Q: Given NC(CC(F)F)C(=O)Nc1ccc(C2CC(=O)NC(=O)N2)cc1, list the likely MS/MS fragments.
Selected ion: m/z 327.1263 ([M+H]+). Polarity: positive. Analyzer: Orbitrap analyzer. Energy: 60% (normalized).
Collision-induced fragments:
48.0242   77, 74.0397   307 "C3H5FN+", 94.0459   999 "C3H6F2N+", 118.0647   147 "C8H8N+", 120.0804   26 "C8H10N+", 146.0597   393 "C9H8NO+", 147.0551   31 "C8H7N2O+".
